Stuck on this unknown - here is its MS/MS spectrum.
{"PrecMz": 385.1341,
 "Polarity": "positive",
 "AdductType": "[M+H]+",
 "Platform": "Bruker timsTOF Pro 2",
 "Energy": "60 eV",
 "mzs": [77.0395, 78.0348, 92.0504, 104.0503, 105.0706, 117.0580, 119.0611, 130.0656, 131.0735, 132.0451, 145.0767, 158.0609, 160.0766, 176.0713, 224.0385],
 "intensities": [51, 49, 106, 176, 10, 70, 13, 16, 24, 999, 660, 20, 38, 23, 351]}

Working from [M+H]+: M = 385.1341 - 1.0073 = 384.1268 Da.
Accurate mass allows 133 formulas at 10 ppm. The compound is C19H20N4O3S (+3.2 ppm, 12 rings plus double bonds).
Annotated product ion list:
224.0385 C10H10NO3S+, loss of C9H11N3
145.0767 C9H9N2+, loss of C10H12N2O3S
132.0451 C8H6NO+, loss of C11H15N3O2S
104.0503 C7H6N+, loss of C12H15N3O3S
92.0504 C6H6N+, loss of C13H15N3O3S
Solution: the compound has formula C19H20N4O3S and SMILES O=C(NCCc1nc2ccccc2[nH]1)c1ccc(N2CCCS2(=O)=O)cc1.
